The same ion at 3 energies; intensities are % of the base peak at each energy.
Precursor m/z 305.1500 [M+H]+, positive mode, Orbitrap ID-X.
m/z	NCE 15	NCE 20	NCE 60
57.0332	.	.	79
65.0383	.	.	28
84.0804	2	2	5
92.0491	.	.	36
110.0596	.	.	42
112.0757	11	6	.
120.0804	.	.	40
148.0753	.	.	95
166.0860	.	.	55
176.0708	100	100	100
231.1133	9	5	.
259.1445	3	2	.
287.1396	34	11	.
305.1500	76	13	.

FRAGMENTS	287.1396 C16H19N2O3+, 176.0708 C10H10NO2+, 148.0753 C9H10NO+, 120.0804 C8H10N+, 112.0757 C6H10NO+, 110.0596 C6H8NO+, 92.0491 C6H6N+, 65.0383 C5H5+
FORMULA	C16H20N2O4
SMILES	CCC(=O)Nc1cccc(C(=O)N2CCCC(C(=O)O)C2)c1
